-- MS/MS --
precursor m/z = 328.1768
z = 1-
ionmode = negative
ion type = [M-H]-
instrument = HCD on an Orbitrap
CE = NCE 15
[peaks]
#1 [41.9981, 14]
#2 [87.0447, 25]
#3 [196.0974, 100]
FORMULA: C16H27NO6
FRAGMENTS: 196.0974 C10H14NO3-, 87.0447 C4H7O2-, 41.9981 CNO-
CLASS: Carboxylic acids and derivatives / Amino acids, peptides, and analogues
NAME: Gabapentin enacarbil
SMILES: CC(C)C(=O)OC(C)OC(=O)NCC1(CC(=O)O)CCCCC1
